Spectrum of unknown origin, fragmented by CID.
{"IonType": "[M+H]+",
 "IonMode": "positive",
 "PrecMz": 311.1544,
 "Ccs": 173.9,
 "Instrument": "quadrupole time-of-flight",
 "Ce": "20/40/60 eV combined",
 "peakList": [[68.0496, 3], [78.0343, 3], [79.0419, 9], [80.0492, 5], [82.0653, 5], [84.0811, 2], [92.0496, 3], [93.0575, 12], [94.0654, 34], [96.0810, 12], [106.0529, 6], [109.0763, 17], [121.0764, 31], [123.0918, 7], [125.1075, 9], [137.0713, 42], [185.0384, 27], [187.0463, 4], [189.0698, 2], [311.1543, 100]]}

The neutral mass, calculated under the [M+H]+ assumption, is 311.1544 - 1.0073 = 310.1471 Da.
Mass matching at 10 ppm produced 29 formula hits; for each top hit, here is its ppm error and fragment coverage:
C9H17F3N8O -2.0 ppm, 86%
C14H22N4O2S +2.5 ppm, 96%
C19H19FN2O -3.3 ppm, 83%
C14H19FN4O3 +9.7 ppm, 86%
C11H18N8O3 -9.9 ppm, 83%
Fragment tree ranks C14H22N4O2S first (+2.5 ppm, RDBE 6).
Fragment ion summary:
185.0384 C7H9N2O2S+, loss of C7H14N2
125.1075 C7H13N2+, loss of C7H10N2O2S
121.0764 C7H9N2+, loss of C7H14N2O2S
109.0763 C6H9N2+, loss of C8H14N2O2S
96.0810 C6H10N+, loss of C8H13N3O2S
94.0654 C6H8N+, loss of C8H15N3O2S
93.0575 C6H7N+, loss of C8H16N3O2S
These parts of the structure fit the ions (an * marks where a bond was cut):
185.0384 *S(=O)(=O)c1ccc(N(C)C)nc1
125.1075 *N1CCCC2CNCC21
121.0764 *c1ccc(N(C)C)nc1
96.0810 *CCC1CNCC1*
Formula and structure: C14H22N4O2S; CN(C)c1ccc(S(=O)(=O)N2CCCC3CNCC32)cn1
Note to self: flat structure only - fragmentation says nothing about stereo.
